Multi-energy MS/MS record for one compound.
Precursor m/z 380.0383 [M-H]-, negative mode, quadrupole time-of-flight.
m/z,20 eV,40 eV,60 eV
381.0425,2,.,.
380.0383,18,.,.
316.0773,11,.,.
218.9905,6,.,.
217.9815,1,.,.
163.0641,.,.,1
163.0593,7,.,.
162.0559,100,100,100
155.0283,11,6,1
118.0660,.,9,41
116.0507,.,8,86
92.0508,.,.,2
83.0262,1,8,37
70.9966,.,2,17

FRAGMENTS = 162.0559 C9H8NO2-, 155.0283 C6H7N2OS-, 118.0660 C8H8N-, 116.0507 C8H6N-
FORMULA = C15H15N3O5S2
SMILES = CC(=O)Nc1nc(C)c(S(=O)(=O)N2c3ccccc3CC2C(=O)O)s1
